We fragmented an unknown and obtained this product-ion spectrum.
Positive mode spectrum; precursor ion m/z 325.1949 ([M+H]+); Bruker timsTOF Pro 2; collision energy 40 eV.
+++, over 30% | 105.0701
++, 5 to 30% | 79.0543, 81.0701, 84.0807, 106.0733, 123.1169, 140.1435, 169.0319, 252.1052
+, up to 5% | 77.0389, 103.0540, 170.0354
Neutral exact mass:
324.1871
Label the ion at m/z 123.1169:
C9H15+
Precursor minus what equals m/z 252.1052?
C4H11N
Molecular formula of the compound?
C17H28N2O2S
Unsaturation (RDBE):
5
What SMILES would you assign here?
Cc1ccc(S(=O)(=O)NC2CC(C)(C)NC(C)(C)C2)c(C)c1
Name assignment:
2,4-dimethyl-N-(2,2,6,6-tetramethylpiperidin-4-yl)benzene-1-sulfonamide
